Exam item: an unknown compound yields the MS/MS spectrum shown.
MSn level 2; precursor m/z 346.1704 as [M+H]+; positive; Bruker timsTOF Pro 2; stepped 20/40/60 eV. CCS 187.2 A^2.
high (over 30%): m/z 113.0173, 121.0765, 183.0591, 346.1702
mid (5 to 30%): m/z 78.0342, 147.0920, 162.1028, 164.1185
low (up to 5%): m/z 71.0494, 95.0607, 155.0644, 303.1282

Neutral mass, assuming [M+H]+: 346.1704 - 1.0073 = 345.1631 Da.
45 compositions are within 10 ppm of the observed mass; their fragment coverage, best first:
C14H24FN5O2S -1.0 ppm, 100%
C17H23N5OS +2.3 ppm, 100%
C14H27N5OS2 -7.5 ppm, 97%
Parsimony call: C17H23N5OS (+2.3 ppm, RDBE 9) beats C14H24FN5O2S, which covers the fragments equally but needs more heteroatom kinds.
Subformula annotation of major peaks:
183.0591 C8H11N2OS+, loss of C9H13N3
164.1185 C9H14N3+, loss of C8H10N2OS
162.1028 C9H12N3+, loss of C8H12N2OS
147.0920 C9H11N2+, loss of C8H13N3OS
121.0765 C7H9N2+, loss of C10H15N3OS
113.0173 C4H5N2S+, loss of C13H19N3O
78.0342 C5H4N+, loss of C12H20N4OS
Each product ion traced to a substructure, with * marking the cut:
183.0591 *Cc1csc(NC(=O)C(C)C)n1
164.1185 *N1CCN(c2ccccn2)CC1
162.1028 *N1CCN(c2ccccn2)CC1
147.0920 *CCN(CC*)c1ccccn1
Spectrum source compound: CC(C)C(=O)Nc1nc(CN2CCN(c3ccccn3)CC2)cs1, C17H23N5OS.
